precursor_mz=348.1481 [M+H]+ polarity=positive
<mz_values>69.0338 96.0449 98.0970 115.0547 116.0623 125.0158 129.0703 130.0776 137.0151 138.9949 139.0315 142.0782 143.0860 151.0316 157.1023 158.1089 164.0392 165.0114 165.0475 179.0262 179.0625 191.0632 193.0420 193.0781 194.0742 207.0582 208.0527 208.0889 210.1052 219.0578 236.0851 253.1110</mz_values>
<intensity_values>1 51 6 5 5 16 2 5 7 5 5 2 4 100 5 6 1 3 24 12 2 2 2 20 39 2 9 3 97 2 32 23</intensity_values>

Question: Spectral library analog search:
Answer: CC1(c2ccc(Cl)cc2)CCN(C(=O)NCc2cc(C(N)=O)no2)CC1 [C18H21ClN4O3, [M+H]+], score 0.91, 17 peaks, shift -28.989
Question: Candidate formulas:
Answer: C11H22ClN9S (+0.2 ppm), C18H22ClN3O2 (+2.2 ppm), C15H26ClN3O2S (-7.5 ppm), C12H21N5O7 (-9.4 ppm); 66 CHNOPSFCl formulas within 10 ppm
Question: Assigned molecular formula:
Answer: C18H22ClN3O2
Question: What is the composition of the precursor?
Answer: C18H23ClN3O2+
Question: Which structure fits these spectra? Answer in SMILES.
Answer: c1cc(C2(C)CCN(C(=O)NCc3ncoc3C)CC2)ccc1Cl
Question: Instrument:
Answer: Bruker timsTOF Pro 2
Question: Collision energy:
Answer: 40 eV
Question: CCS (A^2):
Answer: 183.2
